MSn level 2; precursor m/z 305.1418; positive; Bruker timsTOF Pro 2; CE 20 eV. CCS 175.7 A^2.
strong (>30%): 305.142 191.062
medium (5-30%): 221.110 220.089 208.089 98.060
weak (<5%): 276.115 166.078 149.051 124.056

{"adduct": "[M+H]+", "formula": "C15H17FN4O2", "smiles": "Cc1nc(C(NC(=O)C2CCNC2)c2ccccc2F)no1"}
